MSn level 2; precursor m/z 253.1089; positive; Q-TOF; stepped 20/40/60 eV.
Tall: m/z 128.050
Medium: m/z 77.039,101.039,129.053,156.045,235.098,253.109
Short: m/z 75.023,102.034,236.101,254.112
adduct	[M+H]+
neutral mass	252.1011
precursor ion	C14H13N4O+
fragments	235.098 C14H11N4+, 156.045 C10H6NO+, 128.050 C9H6N+, 77.039 C6H5+
neutral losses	H2O (water) to 235.098
diagnostic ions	77.039 = phenyl
formula	C14H12N4O
rdbe	11
groups	amide; benzene ring; pyridine; pyrazole
smiles	Cc1c[nH]nc1NC(=O)c1ccc2ccccc2n1
name	N-(4-methyl-1H-pyrazol-3-yl)quinoline-2-carboxamide
